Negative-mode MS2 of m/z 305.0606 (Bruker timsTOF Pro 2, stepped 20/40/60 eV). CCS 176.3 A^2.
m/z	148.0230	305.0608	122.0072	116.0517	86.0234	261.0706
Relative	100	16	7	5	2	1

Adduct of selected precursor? [M-H]-. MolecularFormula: C14H14N2O4S. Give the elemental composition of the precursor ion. C14H13N2O4S-. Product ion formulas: 148.0230 C8H6NS-; 122.0072 C6H4NS-. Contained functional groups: carboxylic acid, amide, morpholine, thiophene. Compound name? 4-[3-(1H-pyrrol-1-yl)thiophene-2-carbonyl]morpholine-2-carboxylic acid. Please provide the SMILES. O=C(O)C1CN(C(=O)c2sccc2-n2cccc2)CCO1.
